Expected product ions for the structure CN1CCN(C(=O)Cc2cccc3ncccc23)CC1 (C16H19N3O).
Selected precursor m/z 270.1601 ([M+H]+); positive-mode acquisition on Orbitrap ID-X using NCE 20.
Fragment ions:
x=270.160 height=100 id=C16H20N3O+; x=101.107 height=48 id=C5H13N2+; x=170.060 height=22 id=C11H8NO+; x=184.076 height=7 id=C12H10NO+;
x=227.118 height=6 id=C14H15N2O+; x=142.065 height=5 id=C10H8N+; x=99.092 height=3 id=C5H11N2+
